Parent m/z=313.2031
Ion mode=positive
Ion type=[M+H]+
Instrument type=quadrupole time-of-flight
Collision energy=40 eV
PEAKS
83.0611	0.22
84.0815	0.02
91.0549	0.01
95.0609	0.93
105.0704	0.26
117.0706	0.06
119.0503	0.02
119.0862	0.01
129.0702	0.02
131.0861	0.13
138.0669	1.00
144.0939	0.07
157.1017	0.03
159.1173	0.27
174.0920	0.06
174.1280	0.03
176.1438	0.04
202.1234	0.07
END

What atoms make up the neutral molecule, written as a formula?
C18H24N4O
2D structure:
Cc1ccccc1C1CCN(C(=O)NCc2cnn(C)c2)CC1
